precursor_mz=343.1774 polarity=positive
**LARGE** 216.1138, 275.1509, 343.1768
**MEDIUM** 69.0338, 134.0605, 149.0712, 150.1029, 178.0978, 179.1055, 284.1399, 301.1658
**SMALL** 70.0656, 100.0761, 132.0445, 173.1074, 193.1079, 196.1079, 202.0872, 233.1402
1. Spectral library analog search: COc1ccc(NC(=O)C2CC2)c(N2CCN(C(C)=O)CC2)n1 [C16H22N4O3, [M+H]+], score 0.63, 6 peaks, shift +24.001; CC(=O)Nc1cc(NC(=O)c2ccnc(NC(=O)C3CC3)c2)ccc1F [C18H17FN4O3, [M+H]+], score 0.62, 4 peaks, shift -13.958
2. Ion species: [M+H]+
3. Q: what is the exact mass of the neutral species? 342.1692
4. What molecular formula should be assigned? C18H22N4O3
5. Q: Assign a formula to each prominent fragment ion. 301.1658 C16H21N4O2+; 284.1399 C16H18N3O2+; 275.1509 C14H19N4O2+; 233.1402 C12H17N4O+; 216.1138 C12H14N3O+; 134.0605 C8H8NO+; 100.0761 C5H10NO+; 69.0338 C4H5O+
6. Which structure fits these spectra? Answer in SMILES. c1(N(C)C(=O)C2CC2)ccccc1-c1nc(C(C)(C)NC(C)=O)no1
7. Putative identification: N-{2-[3-(2-acetamidopropan-2-yl)-1,2,4-oxadiazol-5-yl]phenyl}-N-methylcyclopropanecarboxamide
8. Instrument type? Bruker timsTOF Pro 2
9. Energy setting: 20 eV
10. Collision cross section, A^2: 174.3
